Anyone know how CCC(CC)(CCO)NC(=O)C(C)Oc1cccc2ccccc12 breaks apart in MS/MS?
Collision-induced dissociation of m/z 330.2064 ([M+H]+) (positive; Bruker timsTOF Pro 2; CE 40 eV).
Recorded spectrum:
strong (>30%): 171.0810
medium (5-30%): 128.0624 143.0861 144.0576 153.0703
weak (<5%): 127.0549 152.0618
